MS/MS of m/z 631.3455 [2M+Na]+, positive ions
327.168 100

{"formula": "C17H24N2O3", "precursor_ion": "C34H48N4NaO6+", "fragments": "327.168 C17H24N2NaO3+", "instrument": "Bruker timsTOF Pro 2", "collision_energy": "40 eV", "ccs": "263.8"}
